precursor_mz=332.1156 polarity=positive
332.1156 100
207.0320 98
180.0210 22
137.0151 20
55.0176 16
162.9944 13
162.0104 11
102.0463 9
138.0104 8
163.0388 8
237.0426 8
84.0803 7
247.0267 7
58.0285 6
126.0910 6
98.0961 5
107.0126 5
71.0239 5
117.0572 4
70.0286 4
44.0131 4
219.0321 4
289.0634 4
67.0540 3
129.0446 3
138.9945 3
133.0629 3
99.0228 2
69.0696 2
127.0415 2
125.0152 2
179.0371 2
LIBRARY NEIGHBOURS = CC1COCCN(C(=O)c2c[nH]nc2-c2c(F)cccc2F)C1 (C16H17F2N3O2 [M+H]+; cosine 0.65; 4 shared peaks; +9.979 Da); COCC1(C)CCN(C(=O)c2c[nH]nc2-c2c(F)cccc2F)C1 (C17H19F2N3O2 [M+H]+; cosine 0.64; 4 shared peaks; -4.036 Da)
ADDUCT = [M+H]+
NEUTRAL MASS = 331.1088
FORMULA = C17H18ClN3O2
PRECURSOR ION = C17H19ClN3O2+
SMILES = c1(-c2cc(=O)n(CC(=O)NC3CCCC3)cn2)ccc(Cl)cc1
INSTRUMENT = Orbitrap ID-X, MSn scans merged into one pseudo-MS2
COLLISION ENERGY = NCE 20/40/45/60 merged
